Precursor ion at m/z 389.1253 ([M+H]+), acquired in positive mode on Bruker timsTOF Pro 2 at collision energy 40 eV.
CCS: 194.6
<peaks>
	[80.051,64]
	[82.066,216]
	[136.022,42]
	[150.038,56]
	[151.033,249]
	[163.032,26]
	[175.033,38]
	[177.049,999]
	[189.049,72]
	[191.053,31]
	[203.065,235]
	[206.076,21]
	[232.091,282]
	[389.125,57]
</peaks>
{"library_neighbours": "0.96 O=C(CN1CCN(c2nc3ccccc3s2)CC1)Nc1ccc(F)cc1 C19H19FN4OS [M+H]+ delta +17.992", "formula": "C19H18F2N4OS", "precursor_ion": "C19H19F2N4OS+", "fragments": "177.049 C9H9N2S+; 175.033 C9H7N2S+; 136.022 C7H6NS+; 82.066 C5H8N+", "groups": "amide, tertiary amine, benzene ring, piperazine, thiazole, aryl fluoride", "smiles": "O=C(CN1CCN(c2nc3ccccc3s2)CC1)Nc1cc(F)cc(F)c1"}
